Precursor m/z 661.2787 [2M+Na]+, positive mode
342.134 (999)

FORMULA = C15H18FN5O2
RDBE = 9
INSTRUMENT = Bruker timsTOF Pro 2
COLLISION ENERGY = 20 eV
CCS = 246.7
